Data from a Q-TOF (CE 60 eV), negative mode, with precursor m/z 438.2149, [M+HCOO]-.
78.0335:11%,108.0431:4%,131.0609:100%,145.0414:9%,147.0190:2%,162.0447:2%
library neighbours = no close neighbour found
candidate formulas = C13H29FN9O2P (+0.3 ppm), C22H27N5O2 (+0.6 ppm), C12H30F3N7O2S (+8.4 ppm); 45 CHNOPSFCl formulas within 10 ppm
formula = C22H27N5O2
smiles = COc1cnccc1C(C)NC(=O)N1CCC(n2c(C)nc3ccccc32)CC1
